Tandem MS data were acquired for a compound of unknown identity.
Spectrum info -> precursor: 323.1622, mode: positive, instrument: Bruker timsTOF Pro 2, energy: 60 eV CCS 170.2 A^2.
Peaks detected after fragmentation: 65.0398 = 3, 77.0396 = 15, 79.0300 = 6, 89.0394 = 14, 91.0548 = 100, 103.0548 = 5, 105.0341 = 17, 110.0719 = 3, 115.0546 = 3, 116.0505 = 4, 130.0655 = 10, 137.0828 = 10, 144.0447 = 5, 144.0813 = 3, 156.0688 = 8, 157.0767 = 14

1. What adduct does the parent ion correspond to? [M+H]+
2. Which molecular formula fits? C17H18N6O
3. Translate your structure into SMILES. Cc1nnc2n1CCN(C(=O)c1ccc(Cn3cccn3)cc1)C2
4. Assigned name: 1-[(4-{3-methyl-5H,6H,7H,8H-[1,2,4]triazolo[4,3-a]pyrazine-7-carbonyl}phenyl)methyl]-1H-pyrazole
